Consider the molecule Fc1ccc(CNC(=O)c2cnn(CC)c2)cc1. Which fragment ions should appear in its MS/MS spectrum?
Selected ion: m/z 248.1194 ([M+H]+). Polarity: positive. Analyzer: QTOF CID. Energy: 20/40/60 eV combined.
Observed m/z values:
83.0300 (14), 95.0248 (3), 109.0458 (100), 123.0563 (12), 248.1199 (7)
CCS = 158.2
